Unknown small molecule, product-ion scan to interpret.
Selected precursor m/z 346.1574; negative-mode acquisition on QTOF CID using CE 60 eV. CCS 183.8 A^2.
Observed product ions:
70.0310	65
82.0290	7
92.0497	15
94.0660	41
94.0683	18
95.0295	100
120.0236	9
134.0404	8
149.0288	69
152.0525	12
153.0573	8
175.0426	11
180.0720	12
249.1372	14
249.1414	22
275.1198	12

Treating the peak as [M-H]- leaves a neutral of 346.1574 + 1.0073 = 347.1647 Da.
Entry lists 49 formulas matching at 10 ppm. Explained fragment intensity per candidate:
C18H22FN3O3 +0.5 ppm, 97%
C11H22FN9OS -1.5 ppm, 97%
C11H19F2N9O2 +4.9 ppm, 97%
C13H25N5O4S +5.6 ppm, 100%
Equal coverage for C18H22FN3O3 and C13H25N5O4S in the MS/MS; the formula we report is C18H22FN3O3 (+0.5 ppm, RDBE 9).
Taking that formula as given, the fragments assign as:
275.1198 C15H16FN2O2-, loss of C3H5NO
249.1414 C14H18FN2O-, loss of C4H3NO2
180.0720 C9H9FN2O-, loss of C9H12NO2
152.0525 C8H7FNO-, loss of C10H14N2O2
149.0288 C8H4FNO-, loss of C10H17N2O2
120.0236 C7H3FN-, loss of C11H18N2O3
95.0295 C6H4F-, loss of C12H17N3O3
94.0660 C6H8N-, loss of C12H13FN2O3
70.0310 C3H4NO-, loss of C15H17FN2O2
Substructure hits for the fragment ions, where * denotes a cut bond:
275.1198 *C(=O)N(*)CC(=O)NC(c1ccc(F)cc1)C1CCCC1
249.1414 *N(*)CC(=O)NC(c1ccc(F)cc1)C1CCCC1
152.0525 *C(=O)NC(*)c1ccc(F)cc1
149.0288 *C(=O)NC(*)c1ccc(F)cc1
Verdict: O=C1CCN(CC(=O)NC(c2ccc(F)cc2)C2CCCC2)C(=O)N1 (formula C18H22FN3O3).
